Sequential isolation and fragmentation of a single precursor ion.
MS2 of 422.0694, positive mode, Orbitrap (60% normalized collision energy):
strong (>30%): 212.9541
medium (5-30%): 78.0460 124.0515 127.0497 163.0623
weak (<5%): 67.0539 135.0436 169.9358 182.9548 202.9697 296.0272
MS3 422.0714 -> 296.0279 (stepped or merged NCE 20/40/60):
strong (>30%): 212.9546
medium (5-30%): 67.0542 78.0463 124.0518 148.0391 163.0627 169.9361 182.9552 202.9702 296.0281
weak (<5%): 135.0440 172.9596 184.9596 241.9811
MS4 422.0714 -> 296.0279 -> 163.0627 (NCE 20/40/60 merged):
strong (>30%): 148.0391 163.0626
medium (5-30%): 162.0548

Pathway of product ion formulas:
C18H21BrN3O4+ -(C5H6N2O2)-> C13H15BrNO2+ -(C4H6Br)-> C9H9NO2+
Question: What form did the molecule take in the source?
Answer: [M+H]+
Question: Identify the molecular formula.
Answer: C18H20BrN3O4
Question: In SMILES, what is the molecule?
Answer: c1(C(=O)N2CCC(Oc3ncc(OC)cn3)CC2)cc(OC)ccc1Br
